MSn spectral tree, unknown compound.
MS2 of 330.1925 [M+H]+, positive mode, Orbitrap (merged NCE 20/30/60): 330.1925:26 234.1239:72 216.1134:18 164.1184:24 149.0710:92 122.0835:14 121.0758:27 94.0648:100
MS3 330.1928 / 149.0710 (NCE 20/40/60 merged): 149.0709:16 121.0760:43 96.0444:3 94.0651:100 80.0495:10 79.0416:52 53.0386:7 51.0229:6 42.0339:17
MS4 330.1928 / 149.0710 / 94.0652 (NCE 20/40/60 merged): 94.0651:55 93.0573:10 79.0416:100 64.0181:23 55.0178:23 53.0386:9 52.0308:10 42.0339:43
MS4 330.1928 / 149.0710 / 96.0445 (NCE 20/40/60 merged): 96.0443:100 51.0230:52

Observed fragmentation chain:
C17H24N5O2+, minus C9H15N3O gives C8H9N2O+, minus C2HNO gives C6H8N+
C17H24N5O2+, minus C9H15N3O gives C8H9N2O+, minus C3H3N gives C5H6NO+
Q: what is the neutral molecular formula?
C17H23N5O2
SMILES:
Cc1c(C2OCCC2NC(=O)c2ccnc(N(C)C)c2)cnn1C
